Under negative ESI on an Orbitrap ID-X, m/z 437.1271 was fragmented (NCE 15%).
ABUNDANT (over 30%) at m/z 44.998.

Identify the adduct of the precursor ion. [M+HCOO]-. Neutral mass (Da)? 392.1292. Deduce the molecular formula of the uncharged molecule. C23H21ClN2O2. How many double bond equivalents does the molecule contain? 14. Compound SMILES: O=C(C(c1ccccc1)c1ccccc1)N1CCC(Oc2ccncc2Cl)C1.
